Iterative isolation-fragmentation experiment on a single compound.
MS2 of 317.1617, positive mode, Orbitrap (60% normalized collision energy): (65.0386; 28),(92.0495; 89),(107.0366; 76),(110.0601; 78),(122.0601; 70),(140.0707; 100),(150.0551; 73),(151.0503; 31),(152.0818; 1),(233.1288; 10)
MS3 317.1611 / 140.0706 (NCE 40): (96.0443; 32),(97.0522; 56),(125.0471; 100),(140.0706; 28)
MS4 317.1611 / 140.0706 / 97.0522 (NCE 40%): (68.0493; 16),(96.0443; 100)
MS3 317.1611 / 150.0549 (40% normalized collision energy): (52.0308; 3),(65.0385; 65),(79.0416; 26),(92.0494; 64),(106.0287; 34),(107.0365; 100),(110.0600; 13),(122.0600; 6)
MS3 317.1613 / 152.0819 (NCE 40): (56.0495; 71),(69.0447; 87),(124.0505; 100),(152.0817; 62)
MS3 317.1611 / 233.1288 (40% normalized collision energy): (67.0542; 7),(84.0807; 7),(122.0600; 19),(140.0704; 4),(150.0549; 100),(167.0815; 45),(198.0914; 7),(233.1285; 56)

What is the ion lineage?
C16H21N4O3+, minus C8H13N3O gives C8H8NO2+
C16H21N4O3+, minus C9H11NO2 gives C7H10N3O+
C16H21N4O3+, minus C3H4N2O gives C13H17N2O2+
State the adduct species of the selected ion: [M+H]+. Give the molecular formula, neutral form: C16H20N4O3. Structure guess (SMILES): COc1cncc(C(=O)NC2CCCC2Oc2cn[nH]c2)c1C.
